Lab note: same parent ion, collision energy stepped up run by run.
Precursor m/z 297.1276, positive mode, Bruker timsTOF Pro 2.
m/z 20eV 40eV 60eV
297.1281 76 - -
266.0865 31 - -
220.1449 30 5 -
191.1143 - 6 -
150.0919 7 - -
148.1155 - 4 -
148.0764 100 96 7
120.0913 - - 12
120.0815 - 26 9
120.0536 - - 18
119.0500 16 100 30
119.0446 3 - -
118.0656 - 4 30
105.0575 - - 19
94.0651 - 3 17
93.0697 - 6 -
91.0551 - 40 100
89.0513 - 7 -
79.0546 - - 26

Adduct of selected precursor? [M+H]+. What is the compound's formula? C14H20N2O3S. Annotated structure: CNC(=O)c1cccc(CN2CCCS(=O)(=O)CC2)c1. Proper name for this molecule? 3-[(1,1-dioxo-1lambda6,4-thiazepan-4-yl)methyl]-N-methylbenzamide.
